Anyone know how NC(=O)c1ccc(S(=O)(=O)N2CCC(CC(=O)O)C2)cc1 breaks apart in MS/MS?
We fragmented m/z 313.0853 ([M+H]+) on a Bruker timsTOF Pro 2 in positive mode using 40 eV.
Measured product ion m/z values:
# over 30%
103.0182 / 120.0452
# 5 to 30%
75.0235 / 82.0661 / 92.0501 / 184.0072 / 251.0498
# up to 5%
68.0504 / 93.0341 / 186.0222 / 232.0987
